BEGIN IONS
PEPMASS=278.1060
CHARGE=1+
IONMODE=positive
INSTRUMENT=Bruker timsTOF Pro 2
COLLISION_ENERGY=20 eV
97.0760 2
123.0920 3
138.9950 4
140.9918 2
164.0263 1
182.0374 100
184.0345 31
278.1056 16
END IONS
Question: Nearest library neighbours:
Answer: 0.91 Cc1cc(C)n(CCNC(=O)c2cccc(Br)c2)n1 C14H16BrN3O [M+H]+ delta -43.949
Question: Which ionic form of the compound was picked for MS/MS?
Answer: [M+H]+
Question: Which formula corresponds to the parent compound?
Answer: C14H16ClN3O
Question: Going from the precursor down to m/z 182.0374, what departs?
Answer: C5H8N2
Question: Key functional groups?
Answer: amide; benzene ring; pyrazole; aryl chloride
Question: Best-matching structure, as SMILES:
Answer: Cc1cc(C)n(CCNC(=O)c2ccccc2Cl)n1
